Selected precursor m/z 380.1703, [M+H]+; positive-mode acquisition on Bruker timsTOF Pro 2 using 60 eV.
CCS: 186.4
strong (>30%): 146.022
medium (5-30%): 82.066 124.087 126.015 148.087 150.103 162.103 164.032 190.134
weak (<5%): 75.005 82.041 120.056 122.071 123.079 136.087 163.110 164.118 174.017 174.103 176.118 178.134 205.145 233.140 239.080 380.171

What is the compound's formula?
C18H20F3N5O
Structure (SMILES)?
FC(F)(F)c1ccc(C(=O)N2CCC(c3nnc4n3CCCC4)CC2)nc1
